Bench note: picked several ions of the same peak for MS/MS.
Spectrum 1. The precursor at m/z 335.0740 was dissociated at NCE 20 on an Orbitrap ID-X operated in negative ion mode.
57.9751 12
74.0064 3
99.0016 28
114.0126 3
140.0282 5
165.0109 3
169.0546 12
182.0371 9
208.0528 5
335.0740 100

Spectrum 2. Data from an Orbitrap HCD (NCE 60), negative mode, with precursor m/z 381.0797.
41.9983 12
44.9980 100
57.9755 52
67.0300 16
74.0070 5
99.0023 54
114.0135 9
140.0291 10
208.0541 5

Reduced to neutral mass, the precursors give 336.0813 from 335.0740 as [M-H]-; 336.0815 from 381.0797 as [M+HCOO]-.
What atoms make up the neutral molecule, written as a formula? C15H17ClN4OS. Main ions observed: from the [M-H]- precursor, 208.0528 C11H11ClNO-, 182.0371 C9H9ClNO-, 169.0546 C6H9N4S-, 140.0282 C5H6N3S-, 99.0016 C3H3N2S-. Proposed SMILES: Cc1nnc(N2CC(NC(=O)CCc3cccc(Cl)c3)C2)s1.
